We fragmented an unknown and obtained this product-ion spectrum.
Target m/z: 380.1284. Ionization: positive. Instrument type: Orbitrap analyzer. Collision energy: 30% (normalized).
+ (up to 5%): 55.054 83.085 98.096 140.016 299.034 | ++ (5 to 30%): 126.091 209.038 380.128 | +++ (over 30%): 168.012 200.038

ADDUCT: [M+H]+
NEUTRAL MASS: 379.1202
PRECURSOR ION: C17H22N3O5S+
FORMULA: C17H21N3O5S
NAME: METHYL [3-(1-AZEPANYLCARBONYL)-4,4-DIOXIDO-1H-4,1,2-BENZOTHIADIAZIN-1-YL]ACETATE
SMILES: COC(=O)CN1N=C(C(=O)N2CCCCCC2)S(=O)(=O)c2ccccc21
